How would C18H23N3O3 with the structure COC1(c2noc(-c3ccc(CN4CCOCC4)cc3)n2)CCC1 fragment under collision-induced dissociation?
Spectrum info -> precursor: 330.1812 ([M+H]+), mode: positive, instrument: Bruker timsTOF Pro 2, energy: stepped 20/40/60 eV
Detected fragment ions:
| M/Z | height |
| :--- | :--- |
| 89.039 | 190 |
| 90.047 | 597 |
| 116.050 | 244 |
| 118.042 | 881 |
| 131.061 | 335 |
| 159.056 | 683 |
| 204.103 | 92 |
| 215.082 | 193 |
| 228.090 | 111 |
| 243.114 | 242 |
| 246.125 | 999 |
| 330.182 | 972 |
